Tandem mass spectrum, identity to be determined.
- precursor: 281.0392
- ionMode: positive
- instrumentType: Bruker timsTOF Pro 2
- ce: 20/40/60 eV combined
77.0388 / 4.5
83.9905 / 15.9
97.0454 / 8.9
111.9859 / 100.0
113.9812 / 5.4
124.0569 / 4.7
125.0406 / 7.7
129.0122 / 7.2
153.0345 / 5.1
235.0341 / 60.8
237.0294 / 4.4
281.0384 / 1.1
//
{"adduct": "[M+H]+", "formula": "C12H9FN2O3S", "smiles": "c1(F)ccccc1C(NC(=O)c1cscn1)C(=O)O"}
